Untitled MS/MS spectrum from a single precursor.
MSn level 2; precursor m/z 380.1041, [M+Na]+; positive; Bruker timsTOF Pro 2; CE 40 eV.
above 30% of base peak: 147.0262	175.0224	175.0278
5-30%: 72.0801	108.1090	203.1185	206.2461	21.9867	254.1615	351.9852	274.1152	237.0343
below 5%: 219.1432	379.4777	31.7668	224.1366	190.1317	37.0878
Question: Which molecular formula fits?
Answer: C18H19N3O3S
Question: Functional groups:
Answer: amide; methoxy; benzene ring; pyrrolidine; thiophene
Question: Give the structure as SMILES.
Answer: COC1CC(c2nnc(C)o2)N(C(=O)c2sc3ccccc3c2C)C1
Question: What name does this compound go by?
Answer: 2-[(2R,4S)-4-methoxy-1-(3-methyl-1-benzothiophene-2-carbonyl)pyrrolidin-2-yl]-5-methyl-1,3,4-oxadiazole
